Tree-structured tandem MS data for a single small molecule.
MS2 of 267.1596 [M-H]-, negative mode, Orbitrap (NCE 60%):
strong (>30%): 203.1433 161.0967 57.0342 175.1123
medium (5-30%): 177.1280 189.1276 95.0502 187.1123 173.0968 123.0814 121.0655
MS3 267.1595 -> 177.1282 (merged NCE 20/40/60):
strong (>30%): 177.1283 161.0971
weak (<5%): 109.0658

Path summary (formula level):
C15H23O4- -(C3H6O3)-> C12H17O-
Composition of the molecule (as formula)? C15H24O4. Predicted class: Prenol lipids / Sesquiterpenoids. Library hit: 3alpha-hydroxyilicic acid. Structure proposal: C=C(C(=O)O)C1CCC2(C)CCC(O)C(C)(O)C2C1.
